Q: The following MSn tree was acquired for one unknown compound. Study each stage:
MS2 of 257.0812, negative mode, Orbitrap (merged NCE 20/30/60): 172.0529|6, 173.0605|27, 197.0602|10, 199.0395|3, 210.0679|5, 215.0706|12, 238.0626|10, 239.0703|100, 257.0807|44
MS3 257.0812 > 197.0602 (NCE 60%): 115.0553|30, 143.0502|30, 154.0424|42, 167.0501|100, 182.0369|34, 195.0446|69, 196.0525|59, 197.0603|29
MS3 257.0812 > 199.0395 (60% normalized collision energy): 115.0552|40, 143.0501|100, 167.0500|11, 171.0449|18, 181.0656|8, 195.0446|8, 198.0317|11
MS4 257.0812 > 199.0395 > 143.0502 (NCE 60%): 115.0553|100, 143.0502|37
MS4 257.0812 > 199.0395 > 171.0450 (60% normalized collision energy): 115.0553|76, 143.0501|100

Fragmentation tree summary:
C15H13O4- -(C2H4O2)-> C13H9O2-
C15H13O4- -(C3H6O)-> C12H7O3- -(C2O2)-> C10H7O-
C15H13O4- -(C3H6O)-> C12H7O3- -(CO)-> C11H7O2-
1. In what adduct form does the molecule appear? [M-H]-
2. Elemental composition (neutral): C15H14O4
3. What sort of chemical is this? Benzenoids > Naphthalenes > Naphthols and derivatives
4. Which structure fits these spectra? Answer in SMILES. CC(=O)c1c(O)cc2cccc3c2c1CC(C)(O)O3
5. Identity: Beijinchrome D
6. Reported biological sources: Nocardia beijingensis
